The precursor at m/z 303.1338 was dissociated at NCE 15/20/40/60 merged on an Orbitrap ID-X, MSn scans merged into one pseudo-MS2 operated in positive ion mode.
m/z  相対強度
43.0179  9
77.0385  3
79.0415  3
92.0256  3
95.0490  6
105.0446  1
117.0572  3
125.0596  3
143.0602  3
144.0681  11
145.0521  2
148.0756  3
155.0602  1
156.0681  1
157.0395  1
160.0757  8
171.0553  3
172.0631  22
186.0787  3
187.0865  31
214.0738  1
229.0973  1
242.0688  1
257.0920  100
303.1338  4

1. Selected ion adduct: [M+H]+
2. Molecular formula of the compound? C16H18N2O4
3. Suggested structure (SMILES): CCOC(=O)c1nn(-c2cccc(OC)c2)c(C)c1C(C)=O
